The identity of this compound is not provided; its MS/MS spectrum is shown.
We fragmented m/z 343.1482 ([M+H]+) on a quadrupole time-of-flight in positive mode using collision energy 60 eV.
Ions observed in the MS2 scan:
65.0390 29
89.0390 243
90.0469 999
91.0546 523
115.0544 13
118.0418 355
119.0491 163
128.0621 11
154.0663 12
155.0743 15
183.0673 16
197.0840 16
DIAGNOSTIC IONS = 91.0546 = benzyl/tropylium
FORMULA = C19H22N2O2S
GROUPS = amide; thioether; benzene ring; pyridine
SMILES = Cc1ccc(OCc2cccc(C(=O)N3CCCSCC3)c2)cn1
NAME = 4-(3-{[(6-methylpyridin-3-yl)oxy]methyl}benzoyl)-1,4-thiazepane
